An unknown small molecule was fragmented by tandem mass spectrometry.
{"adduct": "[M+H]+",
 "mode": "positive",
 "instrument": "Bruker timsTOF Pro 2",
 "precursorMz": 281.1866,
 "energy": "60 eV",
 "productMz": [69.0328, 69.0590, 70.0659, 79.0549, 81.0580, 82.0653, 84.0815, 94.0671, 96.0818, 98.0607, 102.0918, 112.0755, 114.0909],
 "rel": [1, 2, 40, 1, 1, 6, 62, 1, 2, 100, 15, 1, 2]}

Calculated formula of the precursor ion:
C15H25N2O3+
Fragment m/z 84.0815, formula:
C5H10N+
State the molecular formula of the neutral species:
C15H24N2O3
double_bond_equivalents:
5
Translate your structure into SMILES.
C1CC(=O)NC(C(=O)N2CCC(OCC3CC3)CC2)C1
